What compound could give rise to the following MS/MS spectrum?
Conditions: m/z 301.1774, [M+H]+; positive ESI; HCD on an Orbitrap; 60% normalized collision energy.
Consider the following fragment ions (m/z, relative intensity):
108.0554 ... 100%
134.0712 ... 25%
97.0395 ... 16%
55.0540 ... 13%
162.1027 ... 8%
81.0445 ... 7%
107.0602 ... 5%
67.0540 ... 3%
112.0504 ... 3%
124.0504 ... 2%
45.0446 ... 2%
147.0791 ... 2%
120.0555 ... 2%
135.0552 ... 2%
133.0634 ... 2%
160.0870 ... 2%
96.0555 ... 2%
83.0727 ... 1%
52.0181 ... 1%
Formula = C15H20N6O
Smiles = C1CC(Nc2cc(OCC)ncn2)CCN1c1cnccn1
